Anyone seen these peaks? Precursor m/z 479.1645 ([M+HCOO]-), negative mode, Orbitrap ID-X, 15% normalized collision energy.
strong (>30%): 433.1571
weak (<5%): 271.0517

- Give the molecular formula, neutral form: C25H26N2O3S
- Interpreted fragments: 433.1571 C25H25N2O3S-
- Neutral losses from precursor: CH2O2 (formic acid from the adduct) to 433.1571
- Connectivity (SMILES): O=C(Cc1ccc(NC(=O)C2(c3ccccc3)CCOCC2)cc1)NCc1cccs1
